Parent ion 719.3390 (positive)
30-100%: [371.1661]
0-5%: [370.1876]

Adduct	[2M+Na]+
Formula	C18H22F2N4O
Instrument	Bruker timsTOF Pro 2
Collision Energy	20 eV
Ccs	279.8
